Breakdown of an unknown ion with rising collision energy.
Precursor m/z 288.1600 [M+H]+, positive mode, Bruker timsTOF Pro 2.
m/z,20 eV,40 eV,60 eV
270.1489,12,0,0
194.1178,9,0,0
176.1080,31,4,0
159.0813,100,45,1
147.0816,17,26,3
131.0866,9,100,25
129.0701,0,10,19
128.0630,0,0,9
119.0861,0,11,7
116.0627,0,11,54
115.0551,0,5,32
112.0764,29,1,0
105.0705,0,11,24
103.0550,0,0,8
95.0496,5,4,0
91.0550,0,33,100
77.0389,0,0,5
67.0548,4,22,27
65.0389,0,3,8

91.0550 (C7H7+) becomes the base peak at high energy, while 159.0813 (C11H11O+) holds that role at low energy.
Q: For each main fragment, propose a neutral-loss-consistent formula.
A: 270.1489 C17H20NO2+; 176.1080 C11H14NO+; 159.0813 C11H11O+; 147.0816 C10H11O+; 131.0866 C10H11+; 129.0701 C10H9+; 119.0861 C9H11+; 116.0627 C9H8+
Q: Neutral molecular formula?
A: C17H21NO3
Q: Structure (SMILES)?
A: Cc1ccccc1CC(CNC(=O)C1CC=CC1)C(=O)O
